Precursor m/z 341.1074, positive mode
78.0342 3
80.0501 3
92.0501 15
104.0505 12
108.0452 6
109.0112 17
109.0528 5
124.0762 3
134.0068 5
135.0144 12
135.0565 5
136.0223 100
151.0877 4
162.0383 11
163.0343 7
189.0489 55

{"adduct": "[M+H]+", "formula": "C17H16N4O2S", "fragments": "189.0489 C10H9N2S+, 163.0343 C8H7N2S+, 151.0877 C8H11N2O+, 135.0565 C7H7N2O+, 108.0452 C6H6NO+, 104.0505 C7H6N+, 92.0501 C6H6N+, 80.0501 C5H6N+", "name": "2-hydroxy-6-methyl-N-{1-[4-(pyridin-3-yl)-1,3-thiazol-2-yl]ethyl}pyridine-4-carboxamide", "smiles": "Cc1cc(C(=O)NC(C)c2nc(-c3cccnc3)cs2)cc(O)n1", "instrument": "Bruker timsTOF Pro 2", "collision_energy": "60 eV", "ccs": "175.6"}
